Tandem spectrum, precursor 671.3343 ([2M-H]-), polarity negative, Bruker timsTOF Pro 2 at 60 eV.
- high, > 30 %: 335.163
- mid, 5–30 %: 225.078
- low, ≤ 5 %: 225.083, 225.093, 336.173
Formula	C18H20N6O
Smiles	Cc1nn(C)c(C)c1C(=O)Nc1cccc(-c2nc(C3CC3)n[nH]2)c1
